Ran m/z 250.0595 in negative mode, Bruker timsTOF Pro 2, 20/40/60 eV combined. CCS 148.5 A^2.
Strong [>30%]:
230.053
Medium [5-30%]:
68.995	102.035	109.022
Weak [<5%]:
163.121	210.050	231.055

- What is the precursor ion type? [M-H]-
- What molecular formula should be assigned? C12H8F3N3
- Give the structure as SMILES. N#Cc1ccc(Cn2ccc(C(F)(F)F)n2)cc1
